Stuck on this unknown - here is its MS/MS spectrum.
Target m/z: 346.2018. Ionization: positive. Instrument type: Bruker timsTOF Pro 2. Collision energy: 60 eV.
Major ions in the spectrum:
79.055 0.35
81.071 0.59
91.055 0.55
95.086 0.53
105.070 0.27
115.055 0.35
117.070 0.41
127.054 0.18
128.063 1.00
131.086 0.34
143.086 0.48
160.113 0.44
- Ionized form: [M+H]+
- Proposed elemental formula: C20H27NO4
- Structure, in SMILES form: C1CC(C)OC1CCC(=O)N1CCC(C(=O)O)(c2ccccc2)CC1
